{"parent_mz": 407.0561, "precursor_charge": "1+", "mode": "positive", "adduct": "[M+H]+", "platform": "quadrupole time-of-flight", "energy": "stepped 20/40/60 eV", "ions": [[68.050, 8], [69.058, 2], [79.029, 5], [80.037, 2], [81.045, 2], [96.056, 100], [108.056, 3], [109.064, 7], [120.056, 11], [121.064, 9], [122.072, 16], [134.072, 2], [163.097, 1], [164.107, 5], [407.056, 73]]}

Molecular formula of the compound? C15H14ClF3N4O2S
Fragment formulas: 79.029 C4H3N2+; 68.050 C4H6N+
Double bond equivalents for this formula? 9
Structural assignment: O=S(=O)(c1ccc(Cl)cc1C(F)(F)F)N1CCN(c2ncccn2)CC1
